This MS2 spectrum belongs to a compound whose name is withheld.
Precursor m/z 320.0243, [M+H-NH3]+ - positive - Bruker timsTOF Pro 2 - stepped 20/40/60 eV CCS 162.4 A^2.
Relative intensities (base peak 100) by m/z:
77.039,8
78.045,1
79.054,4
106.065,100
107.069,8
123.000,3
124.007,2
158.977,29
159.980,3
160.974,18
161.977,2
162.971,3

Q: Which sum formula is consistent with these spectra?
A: C16H14Cl2N2O2
Q: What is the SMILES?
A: NC(=O)CN(C(=O)Cc1c(Cl)cccc1Cl)c1ccccc1
